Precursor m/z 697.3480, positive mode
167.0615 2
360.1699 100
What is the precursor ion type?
[2M+Na]+
Neutral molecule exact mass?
337.1802
So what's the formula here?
C17H24FN3O3
Rings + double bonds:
7
Which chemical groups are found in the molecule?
amide, tertiary amine, benzene ring, pyrrolidine
Give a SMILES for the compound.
Cc1cccc(C)c1OCCNC(=O)CN1CC(F)CC1C(N)=O
MS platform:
Bruker timsTOF Pro 2
Which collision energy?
20/40/60 eV combined
Collision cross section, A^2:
257.9
